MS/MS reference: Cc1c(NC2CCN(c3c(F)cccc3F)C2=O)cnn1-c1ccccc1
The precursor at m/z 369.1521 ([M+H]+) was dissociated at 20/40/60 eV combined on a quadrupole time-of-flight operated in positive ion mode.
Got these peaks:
[77.0386,21]
[104.0497,6]
[118.0654,47]
[119.0643,11]
[130.0655,7]
[142.0467,8]
[145.0765,10]
[146.0835,7]
[159.0921,11]
[173.0953,16]
[200.1187,15]
[369.1528,100]
CCS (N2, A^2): 189.2
